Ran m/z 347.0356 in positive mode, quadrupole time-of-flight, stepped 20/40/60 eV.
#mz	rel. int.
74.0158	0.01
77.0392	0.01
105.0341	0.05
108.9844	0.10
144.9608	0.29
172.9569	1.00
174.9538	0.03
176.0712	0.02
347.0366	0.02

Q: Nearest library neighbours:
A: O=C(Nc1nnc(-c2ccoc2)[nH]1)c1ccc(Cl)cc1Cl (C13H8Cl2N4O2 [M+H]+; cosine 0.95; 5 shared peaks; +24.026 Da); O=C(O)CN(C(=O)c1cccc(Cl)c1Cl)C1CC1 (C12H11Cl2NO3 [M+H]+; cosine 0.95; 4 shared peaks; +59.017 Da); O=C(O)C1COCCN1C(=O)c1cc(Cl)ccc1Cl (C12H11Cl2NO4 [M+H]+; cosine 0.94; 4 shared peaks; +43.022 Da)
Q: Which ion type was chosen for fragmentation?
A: [M+H]+
Q: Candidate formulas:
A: C17H12Cl2N2O2 (+2.1 ppm), C9H6F3N8O2P (-5.8 ppm), C13H10N6O2S2 (-6.8 ppm); 145 CHNOPSFCl formulas within 10 ppm
Q: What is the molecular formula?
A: C17H12Cl2N2O2
Q: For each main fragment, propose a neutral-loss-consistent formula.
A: 172.9569 C7H3Cl2O+; 144.9608 C6H3Cl2+; 108.9844 C6H2Cl+; 105.0341 C7H5O+
Q: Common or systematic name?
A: 2,4-dichloro-N-(3-methyl-5-phenyl-1,2-oxazol-4-yl)benzamide
Q: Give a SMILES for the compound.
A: c1(Cl)cc(Cl)ccc1C(=O)Nc1c(C)noc1-c1ccccc1
